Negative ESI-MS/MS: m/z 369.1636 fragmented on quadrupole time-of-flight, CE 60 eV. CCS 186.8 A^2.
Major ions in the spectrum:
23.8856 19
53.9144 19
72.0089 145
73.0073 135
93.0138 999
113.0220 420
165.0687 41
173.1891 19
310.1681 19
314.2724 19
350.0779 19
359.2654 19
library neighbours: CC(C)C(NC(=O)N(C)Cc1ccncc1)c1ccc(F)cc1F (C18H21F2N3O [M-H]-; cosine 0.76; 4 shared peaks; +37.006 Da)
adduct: [M+HCOO]-
neutral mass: 324.1649
formula: C17H22F2N2O2
precursor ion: C18H23F2N2O4-
fragments: 113.0220 C6H3F2-, 93.0138 C6H2F-, 73.0073 C6H-
groups: alcohol, urea, benzene ring, aryl fluoride
smiles: c1(F)cc(F)ccc1C(CCC)NC(=O)NC1C=CC(CO)C1
